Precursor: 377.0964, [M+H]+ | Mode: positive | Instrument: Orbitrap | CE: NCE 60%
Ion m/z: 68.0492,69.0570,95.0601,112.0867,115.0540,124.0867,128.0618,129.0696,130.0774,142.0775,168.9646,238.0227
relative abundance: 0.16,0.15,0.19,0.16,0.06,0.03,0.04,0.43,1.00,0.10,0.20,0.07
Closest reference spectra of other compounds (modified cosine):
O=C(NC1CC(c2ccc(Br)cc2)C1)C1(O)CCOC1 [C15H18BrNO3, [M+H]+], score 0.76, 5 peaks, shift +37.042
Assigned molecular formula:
C17H21BrN4O
Parent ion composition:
C17H22BrN4O+
Can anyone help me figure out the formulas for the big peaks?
168.9646 C7H6Br+; 142.0775 C11H10+; 130.0774 C10H10+; 129.0696 C10H9+; 112.0867 C5H10N3+; 95.0601 C5H7N2+; 69.0570 C4H7N+; 68.0492 C4H6N+
Elucidated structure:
C1(c2cccc(Br)c2)CCCN1CC(=O)Nc1c(C)n[nH]c1C
